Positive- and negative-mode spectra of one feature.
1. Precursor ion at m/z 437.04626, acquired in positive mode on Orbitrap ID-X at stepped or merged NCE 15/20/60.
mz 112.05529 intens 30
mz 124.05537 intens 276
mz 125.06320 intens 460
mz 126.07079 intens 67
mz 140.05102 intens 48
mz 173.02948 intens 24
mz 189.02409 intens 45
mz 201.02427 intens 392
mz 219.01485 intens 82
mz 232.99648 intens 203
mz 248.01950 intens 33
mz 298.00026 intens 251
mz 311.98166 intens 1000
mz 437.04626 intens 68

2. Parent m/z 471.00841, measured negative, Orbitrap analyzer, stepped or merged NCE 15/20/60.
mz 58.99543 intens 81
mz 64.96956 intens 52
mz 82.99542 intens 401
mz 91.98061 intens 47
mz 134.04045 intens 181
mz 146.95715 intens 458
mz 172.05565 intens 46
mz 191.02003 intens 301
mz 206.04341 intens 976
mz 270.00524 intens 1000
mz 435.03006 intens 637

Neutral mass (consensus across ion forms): 436.0390 from 437.04626 as [M+H]+; 436.0390 from 471.00841 as [M+Cl]-
1. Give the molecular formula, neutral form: C19H17FN2O3S3
2. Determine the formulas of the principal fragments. from the [M+H]+ precursor, 311.98166 C12H10NO3S3+, 298.00026 C12H9FNO3S2+, 232.99648 C11H7NOS2+, 126.07079 C7H9FN+, 124.05537 C7H7FN+
3. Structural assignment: CSc1cccc(NC(=O)c2sccc2S(=O)(=O)N(C)c2ccc(F)cc2)c1
